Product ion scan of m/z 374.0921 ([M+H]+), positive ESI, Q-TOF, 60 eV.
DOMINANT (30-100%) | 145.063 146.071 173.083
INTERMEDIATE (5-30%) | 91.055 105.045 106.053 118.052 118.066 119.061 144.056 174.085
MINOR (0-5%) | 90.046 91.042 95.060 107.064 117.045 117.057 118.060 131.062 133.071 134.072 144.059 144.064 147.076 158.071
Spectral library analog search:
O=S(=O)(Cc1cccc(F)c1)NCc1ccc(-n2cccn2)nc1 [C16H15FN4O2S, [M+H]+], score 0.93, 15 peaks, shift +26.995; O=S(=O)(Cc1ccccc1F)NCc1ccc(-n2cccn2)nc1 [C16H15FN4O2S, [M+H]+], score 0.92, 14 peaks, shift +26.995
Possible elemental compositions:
C16H15N5O4S (+0.9 ppm), C12H21ClFN3O5S (-7.0 ppm), C9H15F3N7O4P (-7.2 ppm), C14H14F3N5O2S (+7.5 ppm), C19H17ClFN3S (+8.7 ppm); 132 CHNOPSFCl formulas within 10 ppm
Q: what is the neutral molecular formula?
C16H15N5O4S
Precursor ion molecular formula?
C16H16N5O4S+
Assign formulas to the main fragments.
173.083 C9H9N4+; 146.071 C8H8N3+; 105.045 C6H5N2+
Signature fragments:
91.055 = benzyl/tropylium
Enter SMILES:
O=[N+]([O-])c1ccc(CS(=O)(=O)NCc2ccc(-n3cccn3)nc2)cc1
